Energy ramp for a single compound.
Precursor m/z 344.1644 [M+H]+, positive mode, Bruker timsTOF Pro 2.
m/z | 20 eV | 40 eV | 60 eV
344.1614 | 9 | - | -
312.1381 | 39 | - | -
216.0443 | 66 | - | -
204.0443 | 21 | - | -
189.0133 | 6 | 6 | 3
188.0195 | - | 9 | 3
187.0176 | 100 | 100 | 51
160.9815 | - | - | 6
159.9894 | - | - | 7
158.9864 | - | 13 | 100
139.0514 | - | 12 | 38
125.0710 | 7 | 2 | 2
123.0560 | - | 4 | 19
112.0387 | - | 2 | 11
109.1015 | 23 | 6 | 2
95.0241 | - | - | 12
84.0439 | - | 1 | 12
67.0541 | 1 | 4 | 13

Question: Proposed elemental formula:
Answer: C15H25N3O4S
Question: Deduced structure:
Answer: COC1CCC(C)(CNS(=O)(=O)c2cnn3c2OCCC3)CC1
Question: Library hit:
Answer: N-[(4-methoxy-1-methylcyclohexyl)methyl]-5H,6H,7H-pyrazolo[3,2-b][1,3]oxazine-3-sulfonamide
